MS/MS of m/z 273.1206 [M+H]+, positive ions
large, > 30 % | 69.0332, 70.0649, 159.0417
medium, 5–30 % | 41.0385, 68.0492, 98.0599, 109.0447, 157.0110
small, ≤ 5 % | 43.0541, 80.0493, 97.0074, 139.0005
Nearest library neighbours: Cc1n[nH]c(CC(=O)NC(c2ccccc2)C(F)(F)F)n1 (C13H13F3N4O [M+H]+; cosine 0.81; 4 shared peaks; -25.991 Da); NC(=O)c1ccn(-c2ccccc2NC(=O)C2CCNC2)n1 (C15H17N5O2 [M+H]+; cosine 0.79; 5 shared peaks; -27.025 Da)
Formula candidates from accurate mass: C13H15F3N2O (-1.2 ppm), C11H20N4S2 (+1.4 ppm), C15H19ClF2 (-3.7 ppm); 14 CHNOPSFCl formulas within 5 ppm
From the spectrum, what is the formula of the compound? C13H15F3N2O
For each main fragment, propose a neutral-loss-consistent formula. 159.0417 C8H6F3+; 70.0649 C4H8N+; 69.0332 C4H5O+
What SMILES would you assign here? O=C(NCc1cccc(C(F)(F)F)c1)C1CCNC1
MS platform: Orbitrap ID-X
Which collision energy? NCE 60
